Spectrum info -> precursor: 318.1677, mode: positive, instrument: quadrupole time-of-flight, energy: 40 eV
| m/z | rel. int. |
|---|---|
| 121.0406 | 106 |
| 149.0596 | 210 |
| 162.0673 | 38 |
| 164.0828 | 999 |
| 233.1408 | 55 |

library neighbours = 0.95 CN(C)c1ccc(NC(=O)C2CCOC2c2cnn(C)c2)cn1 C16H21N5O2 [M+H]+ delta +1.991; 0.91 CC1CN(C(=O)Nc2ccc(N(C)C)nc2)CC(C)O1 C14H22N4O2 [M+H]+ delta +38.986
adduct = [M+H]+
neutral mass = 317.1600
candidate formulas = C14H19N7O2 (+1.3 ppm), C12H24N5O3P (-3.9 ppm), C15H28NO2PS (+8.2 ppm); 29 CHNOPSFCl formulas within 10 ppm
formula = C14H19N7O2
smiles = CN(C)c1ccc(NC(=O)N2CC(O)C(n3ccnn3)C2)cn1
